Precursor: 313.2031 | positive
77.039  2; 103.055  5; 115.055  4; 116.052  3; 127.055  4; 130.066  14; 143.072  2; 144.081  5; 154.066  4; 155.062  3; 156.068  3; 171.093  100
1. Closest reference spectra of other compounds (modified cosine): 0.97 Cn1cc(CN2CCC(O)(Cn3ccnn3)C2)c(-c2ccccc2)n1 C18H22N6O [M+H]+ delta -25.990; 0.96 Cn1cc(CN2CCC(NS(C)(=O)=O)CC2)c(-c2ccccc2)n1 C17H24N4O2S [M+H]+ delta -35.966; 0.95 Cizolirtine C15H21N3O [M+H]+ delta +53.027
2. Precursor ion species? [M+H]+
3. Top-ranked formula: C18H24N4O
4. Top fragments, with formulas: 171.093 C11H11N2+, 154.066 C11H8N+
5. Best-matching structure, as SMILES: Cn1cc(CN(CC(N)=O)C2CCCC2)c(-c2ccccc2)n1
6. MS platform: Bruker timsTOF Pro 2
7. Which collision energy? 20/40/60 eV combined
8. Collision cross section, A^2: 173.2
